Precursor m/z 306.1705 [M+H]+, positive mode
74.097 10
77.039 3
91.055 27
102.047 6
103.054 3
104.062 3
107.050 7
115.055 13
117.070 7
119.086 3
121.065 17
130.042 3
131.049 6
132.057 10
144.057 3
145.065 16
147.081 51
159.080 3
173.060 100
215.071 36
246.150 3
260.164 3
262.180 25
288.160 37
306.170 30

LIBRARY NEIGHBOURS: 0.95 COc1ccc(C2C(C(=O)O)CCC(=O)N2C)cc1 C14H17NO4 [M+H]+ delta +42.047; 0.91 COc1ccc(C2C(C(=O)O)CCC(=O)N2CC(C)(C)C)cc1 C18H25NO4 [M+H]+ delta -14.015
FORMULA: C17H23NO4
FRAGMENTS: 288.160 C17H22NO3+, 262.180 C16H24NO2+, 215.071 C13H11O3+, 173.060 C11H9O2+, 147.081 C10H11O+, 145.065 C10H9O+, 121.065 C8H9O+, 91.055 C7H7+
SMILES: CCCCN1C(=O)CCC(C(=O)O)C1c1ccc(OC)cc1
INSTRUMENT: Bruker timsTOF Pro 2
COLLISION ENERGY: 20/40/60 eV combined
CCS: 175.0
